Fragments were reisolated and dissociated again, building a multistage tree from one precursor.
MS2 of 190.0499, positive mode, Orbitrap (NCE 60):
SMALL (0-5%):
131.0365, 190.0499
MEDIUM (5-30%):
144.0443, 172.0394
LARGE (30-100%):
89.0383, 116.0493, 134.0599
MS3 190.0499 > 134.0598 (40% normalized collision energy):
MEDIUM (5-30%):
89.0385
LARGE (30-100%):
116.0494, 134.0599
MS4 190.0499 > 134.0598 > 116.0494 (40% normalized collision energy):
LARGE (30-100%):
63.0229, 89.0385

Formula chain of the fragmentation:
C10H8NO3+ -(C2O2)-> C8H8NO+ -(H2O)-> C8H6N+
adduct	[M+H]+
formula	C10H7NO3
smiles	O=C(O)c1ccc2cccnc2c1O
